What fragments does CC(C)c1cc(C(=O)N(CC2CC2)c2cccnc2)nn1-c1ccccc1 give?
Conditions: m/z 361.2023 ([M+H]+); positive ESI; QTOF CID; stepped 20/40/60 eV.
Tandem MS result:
HIGH (over 30%) at m/z 213.103 [C13H13N2O+] / 361.203 [C22H25N4O+].
MID (5 to 30%) at m/z 121.040 [C6H5N2O+] / 143.061 [C9H7N2+] / 145.076 [C9H9N2+] / 187.123 [C12H15N2+] / 212.119 [C13H14N3+] / 266.166 [C17H20N3+] / 307.156 [C18H19N4O+].
LOW (up to 5%) at m/z 96.045 [C5H6NO+] / 104.050 [C7H6N+] / 116.050 [C8H6N+] / 118.065 [C8H8N+].
CCS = 195.9
